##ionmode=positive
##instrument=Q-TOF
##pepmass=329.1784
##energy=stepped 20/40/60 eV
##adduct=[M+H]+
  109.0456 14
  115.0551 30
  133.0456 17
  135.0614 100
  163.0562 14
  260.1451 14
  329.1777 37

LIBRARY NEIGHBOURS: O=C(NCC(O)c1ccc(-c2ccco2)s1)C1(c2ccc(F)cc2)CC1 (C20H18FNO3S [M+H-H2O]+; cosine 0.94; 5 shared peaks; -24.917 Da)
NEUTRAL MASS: 328.1699
FORMULA: C18H21FN4O
DIAGNOSTIC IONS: 109.0456 = fluorobenzyl
SMILES: O=C(N1CCCC(Cn2cncn2)C1)C1(c2ccc(F)cc2)CC1
